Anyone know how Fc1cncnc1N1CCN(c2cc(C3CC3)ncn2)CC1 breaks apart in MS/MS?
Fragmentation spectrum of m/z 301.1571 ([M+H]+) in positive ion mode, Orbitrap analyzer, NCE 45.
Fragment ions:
+++, over 30%: m/z 162.1025 [C9H12N3+]	166.0774 [C8H9FN3+]	188.1181 [C11H14N3+]	301.1572 [C15H18FN6+]
++, 5 to 30%: m/z 135.0915	140.0618 [C6H7FN3+]
+, up to 5%: m/z 70.0650 [C4H8N+]	118.0650	121.0759 [C7H9N2+]	134.0838	146.0711 [C8H8N3+]
